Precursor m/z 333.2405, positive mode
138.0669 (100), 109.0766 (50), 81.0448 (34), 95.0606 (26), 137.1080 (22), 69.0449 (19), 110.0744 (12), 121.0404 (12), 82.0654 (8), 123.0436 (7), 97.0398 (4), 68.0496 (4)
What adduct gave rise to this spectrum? [M+H]+
Give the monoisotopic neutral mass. 332.2325
Elemental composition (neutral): C17H28N6O
Major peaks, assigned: 138.0669 C6H8N3O+, 137.1080 C8H13N2+, 109.0766 C6H9N2+, 95.0606 C5H7N2+, 81.0448 C4H5N2+
Rings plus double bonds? 7
Can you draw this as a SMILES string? CCC(NC(=O)Nc1c(C)nn(C(C)C)c1C)c1cnn(CC)c1
Instrument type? Bruker timsTOF Pro 2
Energy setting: 60 eV
Collision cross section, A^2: 188.4
